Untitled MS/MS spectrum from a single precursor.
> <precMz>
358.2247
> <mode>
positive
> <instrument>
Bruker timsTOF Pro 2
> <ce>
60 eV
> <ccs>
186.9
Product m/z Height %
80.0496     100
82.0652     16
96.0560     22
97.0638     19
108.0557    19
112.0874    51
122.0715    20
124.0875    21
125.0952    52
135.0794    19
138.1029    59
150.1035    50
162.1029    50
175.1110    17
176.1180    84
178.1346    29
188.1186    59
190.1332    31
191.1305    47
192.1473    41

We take [M+H]+, so the intact neutral weighs 358.2247 - 1.0073 = 357.2174 Da.
Within 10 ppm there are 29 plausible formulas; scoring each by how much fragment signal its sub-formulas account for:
C16H28FN5O3 -0.5 ppm, 93%
C17H32N3O3P -2.0 ppm, 93%
C19H27N5O2 +2.7 ppm, 100%
C14H25F2N9 -7.5 ppm, 95%
C17H26F3N5 +9.5 ppm, 95%
Best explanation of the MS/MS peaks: C19H27N5O2 (+2.7 ppm, RDBE 9).
With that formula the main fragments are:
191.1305 C10H15N4+, loss of C9H13NO2
190.1332 C11H16N3+, loss of C8H12N2O2
188.1186 C11H14N3+, loss of C8H14N2O2
176.1180 C10H14N3+, loss of C9H14N2O2
162.1029 C9H12N3+, loss of C10H16N2O2
150.1035 C8H12N3+, loss of C11H16N2O2
138.1029 C7H12N3+, loss of C12H16N2O2
112.0874 C5H10N3+, loss of C14H18N2O2
80.0496 C5H6N+, loss of C14H22N4O2
Verdict: 4-[(3R,4R)-3-cyclopropyl-4-[3-(propan-2-yl)-1H-1,2,4-triazol-5-yl]pyrrolidine-1-carbonyl]oxane-4-carbonitrile, formula C19H27N5O2, SMILES C1C(c2nc(C(C)C)n[nH]2)C(C2CC2)CN1C(=O)C1(C#N)CCOCC1.
A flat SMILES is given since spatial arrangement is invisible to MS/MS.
